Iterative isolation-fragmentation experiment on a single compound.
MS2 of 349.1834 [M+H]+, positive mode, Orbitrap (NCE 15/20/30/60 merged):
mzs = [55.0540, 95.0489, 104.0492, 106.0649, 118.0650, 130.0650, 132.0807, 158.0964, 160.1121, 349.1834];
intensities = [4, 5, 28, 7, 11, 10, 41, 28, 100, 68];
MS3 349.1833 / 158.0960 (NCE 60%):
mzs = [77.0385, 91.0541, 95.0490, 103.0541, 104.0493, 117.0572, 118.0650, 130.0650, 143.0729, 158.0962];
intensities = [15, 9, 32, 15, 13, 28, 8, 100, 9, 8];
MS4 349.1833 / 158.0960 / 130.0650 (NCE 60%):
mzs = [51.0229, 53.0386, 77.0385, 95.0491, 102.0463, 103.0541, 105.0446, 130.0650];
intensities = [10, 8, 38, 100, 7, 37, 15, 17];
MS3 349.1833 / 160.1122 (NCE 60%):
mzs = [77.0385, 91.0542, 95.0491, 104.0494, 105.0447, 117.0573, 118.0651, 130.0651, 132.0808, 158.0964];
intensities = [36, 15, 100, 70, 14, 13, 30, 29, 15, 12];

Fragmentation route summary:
C18H23F2N4O+, minus C7H11F2N3O gives C11H12N+, minus C2H4 gives C9H8N+
C18H23F2N4O+, minus C7H9F2N3O gives C11H14N+
- Which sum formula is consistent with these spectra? C18H22F2N4O
- Candidate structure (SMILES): CN(C(=O)c1ccnn1CC(F)F)C1CCCN(c2ccccc2)C1
- Compound: 1-(2,2-difluoroethyl)-N-methyl-N-(1-phenylpiperidin-3-yl)-1H-pyrazole-5-carboxamide
